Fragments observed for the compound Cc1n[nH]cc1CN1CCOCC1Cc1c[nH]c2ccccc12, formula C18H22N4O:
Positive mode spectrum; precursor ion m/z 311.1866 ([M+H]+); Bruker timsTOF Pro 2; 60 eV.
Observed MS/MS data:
66.036:43[C4H4N+] 68.051:69[C4H6N+] 86.061:629[C4H8NO+] 95.061:999[C5H7N2+] 115.055:50[C9H7+] 117.058:49[C8H7N+] 130.066:150[C9H8N+] 132.081:125[C9H10N+]
CCS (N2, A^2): 169.1
